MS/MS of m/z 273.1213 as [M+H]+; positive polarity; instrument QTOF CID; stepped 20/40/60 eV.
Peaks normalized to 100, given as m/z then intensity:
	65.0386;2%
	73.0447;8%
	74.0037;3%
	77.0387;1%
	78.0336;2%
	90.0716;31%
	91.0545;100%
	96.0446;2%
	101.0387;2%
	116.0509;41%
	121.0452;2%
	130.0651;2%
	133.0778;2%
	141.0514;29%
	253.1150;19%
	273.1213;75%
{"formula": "C13H15F3N2O", "smiles": "O=C(NC(c1ccccc1)C(F)F)N1CC(CF)C1"}
